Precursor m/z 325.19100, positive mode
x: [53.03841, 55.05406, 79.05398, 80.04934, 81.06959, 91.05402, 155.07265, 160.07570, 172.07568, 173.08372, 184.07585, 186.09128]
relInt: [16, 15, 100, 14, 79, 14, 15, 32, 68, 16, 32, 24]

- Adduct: [M+H]+
- Deduce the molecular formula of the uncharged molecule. C20H24N2O2
- Annotate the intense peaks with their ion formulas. 184.07585 C12H10NO+, 172.07568 C11H10NO+, 160.07570 C10H10NO+, 81.06959 C6H9+, 79.05398 C6H7+
- Compound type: Alkaloids and derivatives / Cinchona alkaloids
- Suggested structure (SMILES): C=CC1CN2CCC1CC2C(O)c1ccnc2ccc(OC)cc12
- Structure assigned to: 6'-Methoxycinchonan-9-ol
- Organism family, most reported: Rubiaceae
- Instrument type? Orbitrap ID-X
- Collision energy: NCE 60%
